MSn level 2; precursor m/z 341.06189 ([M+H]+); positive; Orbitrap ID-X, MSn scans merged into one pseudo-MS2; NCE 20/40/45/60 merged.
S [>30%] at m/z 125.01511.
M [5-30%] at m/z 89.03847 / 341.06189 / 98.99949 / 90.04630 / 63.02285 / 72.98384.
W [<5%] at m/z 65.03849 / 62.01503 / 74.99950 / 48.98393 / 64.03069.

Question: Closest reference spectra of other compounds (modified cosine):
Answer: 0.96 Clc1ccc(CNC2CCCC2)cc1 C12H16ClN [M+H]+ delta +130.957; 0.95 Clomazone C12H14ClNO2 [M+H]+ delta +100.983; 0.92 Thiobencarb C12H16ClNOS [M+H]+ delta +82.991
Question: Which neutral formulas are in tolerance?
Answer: C17H13ClN4S (-1.0 ppm), C14H20Cl2FO2P (-4.7 ppm), C11H17FN2O5S2 (-4.9 ppm), C14H13FN2O5S (+5.0 ppm); 61 CHNOPSFCl formulas within 5 ppm
Question: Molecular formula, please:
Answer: C17H13ClN4S
Question: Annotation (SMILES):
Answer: n1c(=S)n(C)nc2c3ccccc3n(Cc3ccccc3Cl)c12
